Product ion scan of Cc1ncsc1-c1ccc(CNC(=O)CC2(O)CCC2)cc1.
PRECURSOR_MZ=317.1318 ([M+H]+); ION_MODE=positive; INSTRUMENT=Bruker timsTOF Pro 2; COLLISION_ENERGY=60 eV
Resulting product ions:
[115.0549, 6] [128.0627, 13] [129.0701, 17] [147.0267, 9] [148.0333, 6] [161.0423, 22] [174.0377, 21][C10H8NS+] [188.0534, 12][C11H10NS+] [189.0611, 100][C11H11NS+] [205.0803, 22][C11H13N2S+] [231.0591, 18][C12H11N2OS+]
CCS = 185.9
